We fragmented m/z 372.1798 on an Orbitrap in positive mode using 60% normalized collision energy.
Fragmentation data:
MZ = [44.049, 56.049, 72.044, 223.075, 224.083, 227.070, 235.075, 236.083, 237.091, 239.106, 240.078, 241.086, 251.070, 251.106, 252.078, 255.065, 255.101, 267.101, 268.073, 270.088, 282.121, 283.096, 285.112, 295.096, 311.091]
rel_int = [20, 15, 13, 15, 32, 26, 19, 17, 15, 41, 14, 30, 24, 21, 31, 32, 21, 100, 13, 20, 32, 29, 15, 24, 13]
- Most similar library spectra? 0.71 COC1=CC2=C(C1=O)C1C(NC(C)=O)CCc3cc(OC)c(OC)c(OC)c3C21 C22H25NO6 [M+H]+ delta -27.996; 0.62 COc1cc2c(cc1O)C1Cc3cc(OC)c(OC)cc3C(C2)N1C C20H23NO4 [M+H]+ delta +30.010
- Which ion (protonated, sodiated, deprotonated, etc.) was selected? [M+H]+
- Mass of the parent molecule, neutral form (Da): 371.1733
- Empirical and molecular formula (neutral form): C21H25NO5
- Can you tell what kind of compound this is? Tropones
- Identify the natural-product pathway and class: Alkaloids / Tyrosine alkaloids / Phenethylisoquinoline alkaloids
- Substructures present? methoxy; secondary amine; benzene ring
- Structure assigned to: Demecolcine
- Please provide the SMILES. CNC1CCc2cc(OC)c(OC)c(OC)c2-c2ccc(OC)c(=O)cc21
